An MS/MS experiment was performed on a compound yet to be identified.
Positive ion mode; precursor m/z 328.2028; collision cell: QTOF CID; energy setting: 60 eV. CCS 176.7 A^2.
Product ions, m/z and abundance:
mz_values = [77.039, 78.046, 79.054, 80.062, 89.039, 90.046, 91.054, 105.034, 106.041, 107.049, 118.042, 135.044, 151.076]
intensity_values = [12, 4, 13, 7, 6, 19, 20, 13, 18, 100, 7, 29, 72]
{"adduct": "[M+H]+", "formula": "C19H25N3O2", "smiles": "COc1ccc(CNC2CCN(c3ccccn3)CC2)cc1OC", "name": "N-[(3,4-dimethoxyphenyl)methyl]-1-(pyridin-2-yl)piperidin-4-amine"}
